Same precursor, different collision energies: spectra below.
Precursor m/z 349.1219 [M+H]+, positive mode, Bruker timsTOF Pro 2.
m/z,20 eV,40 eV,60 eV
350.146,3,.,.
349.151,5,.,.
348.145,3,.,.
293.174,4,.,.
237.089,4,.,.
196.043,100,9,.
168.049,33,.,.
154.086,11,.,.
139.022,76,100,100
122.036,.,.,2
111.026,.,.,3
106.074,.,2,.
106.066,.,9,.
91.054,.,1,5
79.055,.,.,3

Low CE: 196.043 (C9H10NO2S+) most intense. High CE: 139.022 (C7H7OS+) most intense.
{"fragments": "196.043 C9H10NO2S+; 168.049 C8H10NOS+; 154.086 C8H12NO2+; 139.022 C7H7OS+", "formula": "C17H20N2O4S", "smiles": "COc1cc(NC(=O)CNC(=O)c2cc(C)c(C)s2)cc(OC)c1"}
